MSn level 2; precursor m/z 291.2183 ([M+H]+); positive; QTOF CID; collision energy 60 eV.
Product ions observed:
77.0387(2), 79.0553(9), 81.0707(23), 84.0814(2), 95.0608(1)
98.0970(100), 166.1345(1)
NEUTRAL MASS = 290.2107
PRECURSOR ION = C16H27N4O+
FRAGMENTS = 98.0970 C6H12N+, 81.0707 C6H9+, 79.0553 C6H7+
FORMULA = C16H26N4O
RDBE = 6
GROUPS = amide, primary amine, piperidine, pyrazole
SMILES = Cn1nccc1C1CCN(C(=O)C2(N)CCCCC2)CC1
